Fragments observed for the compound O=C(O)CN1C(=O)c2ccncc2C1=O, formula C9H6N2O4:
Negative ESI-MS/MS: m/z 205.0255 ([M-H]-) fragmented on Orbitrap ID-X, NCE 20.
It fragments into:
strong (>30%): 161.0353 [C8H5N2O2-] 133.0405 [C7H5N2O-]
medium (5-30%): 134.0245 [C7H4NO2-]
weak (<5%): 41.9981 [CNO-] 111.0248
